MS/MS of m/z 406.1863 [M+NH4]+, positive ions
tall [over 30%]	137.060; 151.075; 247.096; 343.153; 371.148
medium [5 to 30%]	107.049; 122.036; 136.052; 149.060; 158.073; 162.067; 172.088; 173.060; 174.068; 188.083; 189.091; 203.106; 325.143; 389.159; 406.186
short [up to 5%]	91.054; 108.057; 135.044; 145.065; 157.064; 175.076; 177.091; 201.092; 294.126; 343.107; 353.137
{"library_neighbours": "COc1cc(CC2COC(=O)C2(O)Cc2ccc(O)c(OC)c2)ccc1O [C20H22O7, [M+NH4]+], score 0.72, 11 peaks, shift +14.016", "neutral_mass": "388.1522", "formula": "C21H24O7", "fragments": "371.148 C21H23O6+; 343.153 C20H23O5+; 247.096 C14H15O4+; 151.075 C9H11O2+; 137.060 C8H9O2+", "class": "Lignans, neolignans and related compounds > Furanoid lignans", "np_class": "Shikimates and Phenylpropanoids > Lignans", "name": "Trachelogenin", "smiles": "COc1cc(CC2(O)C(=O)OCC2Cc2ccc(OC)c(OC)c2)ccc1O", "reported_from": "Ipomoea cairica, Trachelospermum axillare, Trachelospermum asiaticum and others", "instrument": "Orbitrap ID-X", "collision_energy": "merged NCE 15/20/60"}
